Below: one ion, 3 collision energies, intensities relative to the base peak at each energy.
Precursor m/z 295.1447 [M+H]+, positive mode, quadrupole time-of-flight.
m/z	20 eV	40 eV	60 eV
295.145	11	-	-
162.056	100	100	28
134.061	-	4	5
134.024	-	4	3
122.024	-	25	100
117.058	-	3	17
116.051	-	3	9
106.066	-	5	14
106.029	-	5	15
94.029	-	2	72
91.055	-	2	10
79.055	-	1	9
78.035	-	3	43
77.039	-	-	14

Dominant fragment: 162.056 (C9H8NO2+) at low energy, 122.024 (C6H4NO2+) at high energy.
{"fragments": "162.056 C9H8NO2+, 122.024 C6H4NO2+, 117.058 C8H7N+, 106.066 C7H8N+, 106.029 C6H4NO+, 94.029 C5H4NO+, 91.055 C7H7+, 78.035 C5H4N+", "formula": "C18H18N2O2", "name": "1-cyclopropyl-3-(3-methyl-2,3-dihydro-1H-indole-1-carbonyl)-1,2-dihydropyridin-2-one", "smiles": "CC1CN(C(=O)c2cccn(C3CC3)c2=O)c2ccccc21"}
